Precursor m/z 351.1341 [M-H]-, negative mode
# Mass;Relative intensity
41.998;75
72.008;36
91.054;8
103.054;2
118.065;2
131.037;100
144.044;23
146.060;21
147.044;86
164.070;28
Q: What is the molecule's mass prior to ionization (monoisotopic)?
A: 352.1423
Q: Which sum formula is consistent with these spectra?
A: C20H20N2O4
Q: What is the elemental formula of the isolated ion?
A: C20H19N2O4-
Q: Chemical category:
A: Carboxylic acids and derivatives / Amino acids, peptides, and analogues
Q: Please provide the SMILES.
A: COc1ccc2c(ccn2CC(=O)NC(Cc2ccccc2)C(=O)O)c1
Q: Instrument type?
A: Orbitrap ID-X
Q: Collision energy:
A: NCE 60
